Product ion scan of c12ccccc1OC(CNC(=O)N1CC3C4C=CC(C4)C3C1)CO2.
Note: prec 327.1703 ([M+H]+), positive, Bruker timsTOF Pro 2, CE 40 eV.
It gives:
big peaks	91.055 [C7H7+], 96.045 [C5H6NO+], 162.092 [C10H12NO+]
mid-size peaks	105.071 [C8H9+], 119.086 [C9H11+], 134.097 [C9H12N+], 136.113 [C9H14N+], 261.124 [C14H17N2O3+]
